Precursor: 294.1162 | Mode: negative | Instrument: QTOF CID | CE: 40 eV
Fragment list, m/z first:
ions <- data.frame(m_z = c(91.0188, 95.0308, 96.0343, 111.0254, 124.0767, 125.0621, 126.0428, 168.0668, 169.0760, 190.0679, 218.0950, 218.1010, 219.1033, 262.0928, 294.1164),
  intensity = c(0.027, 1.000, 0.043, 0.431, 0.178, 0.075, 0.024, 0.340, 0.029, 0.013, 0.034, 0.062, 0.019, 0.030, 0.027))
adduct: [M-H]-
formula: C15H18FNO4
smiles: COc1ccc(F)cc1C(=O)NC1CCC(C(=O)O)CC1
